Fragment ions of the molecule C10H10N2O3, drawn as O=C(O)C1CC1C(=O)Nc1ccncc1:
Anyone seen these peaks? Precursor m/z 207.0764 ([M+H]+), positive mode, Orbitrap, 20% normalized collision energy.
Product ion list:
above 30% of base peak at m/z 95.0603 [C5H7N2+] 207.0766 [C10H11N2O3+].
5-30% at m/z 96.0443 [C5H6NO+] 189.0659 [C10H9N2O2+].
below 5% at m/z 113.0233 [C5H5O3+].
